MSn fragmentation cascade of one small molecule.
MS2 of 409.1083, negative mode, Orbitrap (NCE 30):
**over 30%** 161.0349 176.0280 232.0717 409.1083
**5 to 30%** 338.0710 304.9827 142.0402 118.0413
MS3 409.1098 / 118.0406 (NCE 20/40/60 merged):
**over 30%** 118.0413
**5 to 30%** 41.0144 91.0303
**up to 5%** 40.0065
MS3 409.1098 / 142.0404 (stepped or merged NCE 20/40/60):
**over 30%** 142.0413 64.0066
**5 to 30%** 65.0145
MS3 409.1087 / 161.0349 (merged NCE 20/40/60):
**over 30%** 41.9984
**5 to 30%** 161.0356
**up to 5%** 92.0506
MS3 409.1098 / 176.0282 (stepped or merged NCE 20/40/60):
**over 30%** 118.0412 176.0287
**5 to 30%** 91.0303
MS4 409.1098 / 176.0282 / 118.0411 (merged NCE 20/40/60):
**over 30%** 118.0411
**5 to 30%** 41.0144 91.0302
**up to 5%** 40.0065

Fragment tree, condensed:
C19H17N6O3S-, minus C11H12N4OS gives C8H5N2O2-
C19H17N6O3S-, minus C11H11N3O3 gives C8H6N3S-, minus C2H2S gives C6H4N3-
- Which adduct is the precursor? [M-H]-
- Which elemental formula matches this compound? C19H18N6O3S
- Molecular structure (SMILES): NC(=O)CCNC(=O)c1ccc(NC(=O)c2csc(Nc3ccccn3)n2)cc1
